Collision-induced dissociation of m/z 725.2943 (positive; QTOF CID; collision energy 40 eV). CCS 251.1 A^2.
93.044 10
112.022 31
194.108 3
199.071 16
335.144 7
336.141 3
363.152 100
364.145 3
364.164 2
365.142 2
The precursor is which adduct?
[2M+H]+
Formula:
C15H19FN8S
Can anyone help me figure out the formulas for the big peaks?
363.152 C15H20FN8S+, 199.071 C9H12FN2S+, 112.022 C5H6NS+
Write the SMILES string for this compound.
Cc1ncsc1CN1CC(F)CC1CN(C)c1ccc2nnnn2n1
